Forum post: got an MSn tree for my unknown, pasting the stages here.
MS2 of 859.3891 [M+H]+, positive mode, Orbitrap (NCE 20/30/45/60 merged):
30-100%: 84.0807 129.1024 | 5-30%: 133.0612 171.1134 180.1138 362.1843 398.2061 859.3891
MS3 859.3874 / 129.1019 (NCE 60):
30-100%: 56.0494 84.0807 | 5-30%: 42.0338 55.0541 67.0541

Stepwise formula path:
C33H55N12O15+, minus C27H42N10O14 gives C6H13N2O+
1. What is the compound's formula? C33H54N12O15
2. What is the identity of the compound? Nonathymulin
3. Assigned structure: O=C(NCC(=O)NCC(=O)NC(CO)C(=O)NC(CC(N)=O)C(=O)O)C(CCC(N)=O)NC(=O)C(CO)NC(=O)C(CCCCN)NC(=O)C(C)NC(=O)C1CCC(=O)N1
